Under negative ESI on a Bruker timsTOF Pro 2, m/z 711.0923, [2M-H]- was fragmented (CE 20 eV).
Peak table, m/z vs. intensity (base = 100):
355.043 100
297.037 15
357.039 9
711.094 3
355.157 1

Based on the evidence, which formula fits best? C14H16N2O5S2
Assigned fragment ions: 355.043 C14H15N2O5S2-, 297.037 C12H13N2O3S2-
Assigned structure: Cc1ncsc1CN(C)S(=O)(=O)c1ccc(OCC(=O)O)cc1
